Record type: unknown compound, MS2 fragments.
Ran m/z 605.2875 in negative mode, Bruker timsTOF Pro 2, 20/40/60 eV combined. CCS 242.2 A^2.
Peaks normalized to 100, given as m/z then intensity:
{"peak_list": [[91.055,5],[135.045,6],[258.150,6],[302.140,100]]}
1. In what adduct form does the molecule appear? [2M-H]-
2. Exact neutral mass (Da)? 303.1471
3. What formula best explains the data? C17H21NO4
4. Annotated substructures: carboxylic acid, amide, methoxy, benzene ring
5. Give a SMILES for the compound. COC1CC(NC(=O)Cc2cccc(C(=O)O)c2)C12CCC2
